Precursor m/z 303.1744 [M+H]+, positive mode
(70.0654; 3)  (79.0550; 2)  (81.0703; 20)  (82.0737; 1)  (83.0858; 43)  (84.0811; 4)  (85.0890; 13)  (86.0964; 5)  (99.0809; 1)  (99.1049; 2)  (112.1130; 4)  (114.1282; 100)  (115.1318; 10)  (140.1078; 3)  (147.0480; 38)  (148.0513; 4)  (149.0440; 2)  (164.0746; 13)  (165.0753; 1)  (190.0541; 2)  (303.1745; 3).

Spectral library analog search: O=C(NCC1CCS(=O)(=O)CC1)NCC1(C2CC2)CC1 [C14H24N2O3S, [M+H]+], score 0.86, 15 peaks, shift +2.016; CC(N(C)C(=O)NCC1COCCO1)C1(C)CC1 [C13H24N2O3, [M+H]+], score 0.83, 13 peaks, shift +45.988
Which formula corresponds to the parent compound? C14H26N2O3S
Number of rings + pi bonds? 3
Annotation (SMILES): C1CC1(C)C(C)N(C)C(=O)NCC1CCS(=O)(=O)CC1
Instrument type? Bruker timsTOF Pro 2
Collision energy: 40 eV
CCS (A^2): 171.7
